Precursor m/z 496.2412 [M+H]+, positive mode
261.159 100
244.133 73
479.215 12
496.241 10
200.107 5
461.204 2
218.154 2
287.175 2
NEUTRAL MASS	495.2345
FORMULA	C25H32F3N3O4
NAME	Silodosin
SMILES	CC(Cc1cc2c(c(C(N)=O)c1)N(CCCO)CC2)NCCOc1ccccc1OCC(F)(F)F
INSTRUMENT	Orbitrap ID-X
COLLISION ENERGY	NCE 20
